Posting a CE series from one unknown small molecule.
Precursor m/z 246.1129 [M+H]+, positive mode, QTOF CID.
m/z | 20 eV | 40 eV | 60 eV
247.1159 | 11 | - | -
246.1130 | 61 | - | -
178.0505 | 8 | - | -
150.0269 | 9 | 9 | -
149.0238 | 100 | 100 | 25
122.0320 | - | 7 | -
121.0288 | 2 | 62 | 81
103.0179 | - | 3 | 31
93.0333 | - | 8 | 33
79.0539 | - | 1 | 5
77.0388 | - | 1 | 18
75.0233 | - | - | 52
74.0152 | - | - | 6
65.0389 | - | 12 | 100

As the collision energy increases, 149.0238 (C8H5O3+) gives way to 65.0389 (C5H5+) as the dominant ion.
Q: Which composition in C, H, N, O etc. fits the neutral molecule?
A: C14H15NO3
Q: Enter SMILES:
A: C(=O)(O)c1ccc(C(=O)N2CCC(=C)CC2)cc1
Q: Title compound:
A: 4-(4-methylidenepiperidine-1-carbonyl)benzoic acid
